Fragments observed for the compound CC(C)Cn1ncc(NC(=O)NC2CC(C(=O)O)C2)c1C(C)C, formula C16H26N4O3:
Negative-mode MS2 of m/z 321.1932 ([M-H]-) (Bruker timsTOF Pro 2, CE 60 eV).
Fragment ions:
# MAJOR
114.0555 [C5H8NO2-] / 123.0796
# MODERATE
71.0141 [C3H3O2-] / 121.0634 / 124.0880 [C6H10N3-] / 148.0531 [C7H6N3O-] / 148.0749
# MINOR
68.0511 [C4H6N-] / 108.0567 / 122.0742 [C6H8N3-] / 135.0433 / 146.0705 [C8H8N3-] / 205.1462 [C11H17N4-]
